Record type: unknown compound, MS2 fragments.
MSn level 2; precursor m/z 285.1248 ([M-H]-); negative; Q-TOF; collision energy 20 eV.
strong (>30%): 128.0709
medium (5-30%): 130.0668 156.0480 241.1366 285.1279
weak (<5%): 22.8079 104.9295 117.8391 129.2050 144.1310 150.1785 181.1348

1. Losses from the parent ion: CO2 (carbon dioxide) to 241.1366
2. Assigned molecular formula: C16H18N2O3
3. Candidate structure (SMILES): O=C(O)CC1CCCN1C(=O)Cc1c[nH]c2ccccc12
